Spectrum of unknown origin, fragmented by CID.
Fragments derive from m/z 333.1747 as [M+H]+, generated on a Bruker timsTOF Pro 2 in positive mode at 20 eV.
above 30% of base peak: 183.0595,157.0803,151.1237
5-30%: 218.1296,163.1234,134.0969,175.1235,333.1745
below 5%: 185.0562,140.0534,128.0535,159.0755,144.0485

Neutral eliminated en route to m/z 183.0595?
C9H14N2
Neutral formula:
C17H24N4OS
rdbe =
8
What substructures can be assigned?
aniline nitrogen; urea; benzene ring; thiazole
Assigned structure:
Cc1cnc(C(C)CNC(=O)NCc2cccc(N(C)C)c2)s1
